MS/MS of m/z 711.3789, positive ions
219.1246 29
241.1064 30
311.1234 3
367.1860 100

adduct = [2M+Na]+
neutral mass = 344.1961
formula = C17H24N6O2
fragments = 367.1860 C17H24N6NaO2+; 311.1234 C13H16N6NaO2+; 241.1064 C11H14N4NaO+; 219.1246 C11H15N4O+
smiles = CC(C)(C)c1noc(CN2CCC(C(=O)Nc3ncccn3)CC2)n1
instrument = Bruker timsTOF Pro 2
collision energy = 20/40/60 eV combined
ccs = 264.8
